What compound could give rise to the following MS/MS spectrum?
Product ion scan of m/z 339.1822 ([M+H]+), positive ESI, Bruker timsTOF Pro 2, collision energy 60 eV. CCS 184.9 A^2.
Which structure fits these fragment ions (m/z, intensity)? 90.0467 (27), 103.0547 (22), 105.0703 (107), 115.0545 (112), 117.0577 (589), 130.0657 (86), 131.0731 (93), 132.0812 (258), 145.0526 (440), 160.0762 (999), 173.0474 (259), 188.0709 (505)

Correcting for [M+H]+, the parent compound comes out at 339.1822 - 1.0073 = 338.1749 Da.
Against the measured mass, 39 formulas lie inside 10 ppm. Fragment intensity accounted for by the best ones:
C16H23FN4O3 -1.5 ppm, 100%
C19H22N4O2 +1.9 ppm, 100%
C17H27N2O3P -3.0 ppm, 100%
C16H26N4O2S -8.1 ppm, 100%
Equal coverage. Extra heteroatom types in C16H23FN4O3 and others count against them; C19H22N4O2 stands (+1.9 ppm, RDBE 11).
Fragments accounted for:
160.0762 C10H10NO+, loss of C9H13N3O
132.0812 C9H10N+, loss of C10H13N3O2
131.0731 C9H9N+, loss of C10H14N3O2
130.0657 C9H8N+, loss of C10H15N3O2
117.0577 C8H7N+, loss of C11H16N3O2
Likely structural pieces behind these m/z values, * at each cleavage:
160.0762 *Cc1cc2ccccc2nc1O
130.0657 *c1cc2ccccc2nc1*
Formula C19H22N4O2 - structure Cn1cc(C2OCCCC2NCc2cc3ccccc3nc2O)cn1.
